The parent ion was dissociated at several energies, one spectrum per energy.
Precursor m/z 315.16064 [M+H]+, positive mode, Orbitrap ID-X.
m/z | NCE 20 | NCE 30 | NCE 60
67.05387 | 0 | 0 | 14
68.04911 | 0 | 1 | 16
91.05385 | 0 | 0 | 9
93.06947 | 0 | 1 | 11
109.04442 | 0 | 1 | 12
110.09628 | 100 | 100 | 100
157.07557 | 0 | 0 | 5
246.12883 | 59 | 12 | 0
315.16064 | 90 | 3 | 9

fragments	246.12883 C15H17FNO+; 110.09628 C7H12N+; 109.04442 C7H6F+; 93.06947 C7H9+; 68.04911 C4H6N+; 67.05387 C5H7+
formula	C17H19FN4O
smiles	O=C(Cc1ccc(F)cc1)N1C2CCC1CC(n1cncn1)C2
